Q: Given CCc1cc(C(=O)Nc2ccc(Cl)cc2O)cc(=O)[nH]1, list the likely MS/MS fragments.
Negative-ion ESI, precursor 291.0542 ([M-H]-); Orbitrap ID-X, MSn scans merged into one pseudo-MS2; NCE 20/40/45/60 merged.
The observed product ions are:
strong (>30%): 167.9857
medium (5-30%): 76.0192 122.0612 132.0091 151.9909 273.0438 291.0544
weak (<5%): 41.9983 50.0035 94.0299 107.0377 116.0143 147.0565
